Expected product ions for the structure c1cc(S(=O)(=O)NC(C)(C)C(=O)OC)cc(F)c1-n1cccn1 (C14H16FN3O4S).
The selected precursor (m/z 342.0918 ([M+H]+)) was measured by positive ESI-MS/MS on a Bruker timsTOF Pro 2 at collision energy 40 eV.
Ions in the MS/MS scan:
162.0592:1.000, 161.0516:0.791 (C9H6FN2+), 177.0465:0.503, 242.0395:0.162 (C9H9FN3O2S+), 282.0710:0.150 (C12H13FN3O2S+), 225.0133:0.149 (C9H6FN2O2S+), 134.0408:0.144, 141.0453:0.042 (C9H5N2+), 73.0654:0.041 (C4H9O+), 149.0511:0.039, 142.0528:0.028
Ion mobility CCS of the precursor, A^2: 180.8
